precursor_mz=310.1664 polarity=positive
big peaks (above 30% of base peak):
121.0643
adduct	[M+H]+
neutral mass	309.1590
formula	C17H19N5O
groups	methoxy; tertiary amine; nitrile; benzene ring
smiles	COc1ccc(CN(C)C2CN(c3nccnc3C#N)C2)cc1
instrument	Orbitrap ID-X
collision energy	NCE 20
